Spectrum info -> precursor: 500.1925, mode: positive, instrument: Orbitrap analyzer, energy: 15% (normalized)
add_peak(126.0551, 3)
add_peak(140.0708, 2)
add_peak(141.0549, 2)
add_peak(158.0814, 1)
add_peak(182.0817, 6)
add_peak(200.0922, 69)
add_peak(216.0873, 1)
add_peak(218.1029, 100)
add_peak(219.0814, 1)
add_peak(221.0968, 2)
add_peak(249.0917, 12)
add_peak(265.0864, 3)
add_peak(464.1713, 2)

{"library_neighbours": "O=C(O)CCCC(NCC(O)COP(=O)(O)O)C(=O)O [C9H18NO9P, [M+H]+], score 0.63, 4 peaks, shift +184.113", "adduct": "[M+H]+", "neutral_mass": "499.1842", "formula": "C26H29NO9", "smiles": "COCC1OC(OC2OC(=O)C(C(O)c3ccccc3)=C2c2ccccc2)C(NC(C)=O)C(O)C1O"}
